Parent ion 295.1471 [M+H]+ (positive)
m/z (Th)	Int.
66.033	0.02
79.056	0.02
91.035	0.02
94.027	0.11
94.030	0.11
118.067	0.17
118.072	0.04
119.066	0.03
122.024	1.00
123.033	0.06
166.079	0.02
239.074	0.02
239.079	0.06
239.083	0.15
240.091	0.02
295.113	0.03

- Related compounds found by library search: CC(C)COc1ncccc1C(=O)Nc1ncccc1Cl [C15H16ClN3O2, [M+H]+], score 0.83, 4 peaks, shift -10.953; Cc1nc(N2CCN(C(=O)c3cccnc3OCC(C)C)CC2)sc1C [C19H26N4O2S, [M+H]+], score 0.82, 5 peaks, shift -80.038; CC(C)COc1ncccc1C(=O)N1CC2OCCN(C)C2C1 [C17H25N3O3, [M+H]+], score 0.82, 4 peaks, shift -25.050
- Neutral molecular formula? C15H22N2O2S
- What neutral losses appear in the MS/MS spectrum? C4H8 (butene) to 239.083
- Structural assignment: CC(C)(C)Oc1ccc(C(=O)N2CCCSCC2)cn1
- Which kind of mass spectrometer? Bruker timsTOF Pro 2
- Energy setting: 20/40/60 eV combined
- CCS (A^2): 175.9
